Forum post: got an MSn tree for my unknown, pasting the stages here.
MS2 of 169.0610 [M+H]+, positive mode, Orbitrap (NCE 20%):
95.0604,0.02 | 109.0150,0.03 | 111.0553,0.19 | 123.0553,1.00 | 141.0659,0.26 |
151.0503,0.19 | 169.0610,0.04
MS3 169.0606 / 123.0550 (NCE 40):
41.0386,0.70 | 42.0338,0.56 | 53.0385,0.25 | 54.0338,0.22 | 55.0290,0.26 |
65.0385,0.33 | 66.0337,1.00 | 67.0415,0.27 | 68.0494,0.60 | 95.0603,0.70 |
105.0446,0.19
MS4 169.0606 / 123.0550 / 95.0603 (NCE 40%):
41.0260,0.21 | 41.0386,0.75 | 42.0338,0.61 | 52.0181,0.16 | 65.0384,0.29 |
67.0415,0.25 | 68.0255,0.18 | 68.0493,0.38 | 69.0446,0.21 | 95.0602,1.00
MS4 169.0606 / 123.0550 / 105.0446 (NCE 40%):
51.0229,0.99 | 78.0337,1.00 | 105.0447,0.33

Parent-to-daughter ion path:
C7H9N2O3+, minus CH2O2 gives C6H7N2O+, minus CO gives C5H7N2+
C7H9N2O3+, minus CH2O2 gives C6H7N2O+, minus H2O gives C6H5N2+
What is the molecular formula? C7H8N2O3. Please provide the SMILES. Cc1ccc(=O)n(CC(=O)O)n1.
